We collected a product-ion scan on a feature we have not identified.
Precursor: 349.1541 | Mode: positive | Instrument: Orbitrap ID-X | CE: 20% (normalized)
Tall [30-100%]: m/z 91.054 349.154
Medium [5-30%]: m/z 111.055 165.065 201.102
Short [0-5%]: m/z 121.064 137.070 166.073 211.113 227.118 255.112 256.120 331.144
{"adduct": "[M+H]+", "neutral_mass": "348.1474", "precursor_ion": "C21H21N2O3+", "fragments": "201.102 C12H13N2O+; 166.073 C8H10N2O2+; 165.065 C8H9N2O2+; 111.055 C5H7N2O+; 91.054 C7H7+", "diagnostic_ions": "91.054 = benzyl/tropylium", "formula": "C21H20N2O3", "rdbe": "13", "groups": "amide; benzene ring; pyridine", "smiles": "CC(Oc1ccccc1)C(=O)Nc1ncccc1OCc1ccccc1"}
